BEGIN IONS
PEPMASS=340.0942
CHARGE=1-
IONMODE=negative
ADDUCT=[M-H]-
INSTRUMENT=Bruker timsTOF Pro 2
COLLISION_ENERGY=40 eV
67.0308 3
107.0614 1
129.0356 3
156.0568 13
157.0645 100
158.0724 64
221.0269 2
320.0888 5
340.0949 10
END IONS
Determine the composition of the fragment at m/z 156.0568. C9H6N3-. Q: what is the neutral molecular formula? C15H17F2N3O2S. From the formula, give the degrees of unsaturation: 8. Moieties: aniline nitrogen; sulfonamide; benzene ring; imidazole. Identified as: 1-(3,3-difluorocyclopentyl)-N-[3-(1H-imidazol-1-yl)phenyl]methanesulfonamide. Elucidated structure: O=S(=O)(CC1CCC(F)(F)C1)Nc1cccc(-n2ccnc2)c1.
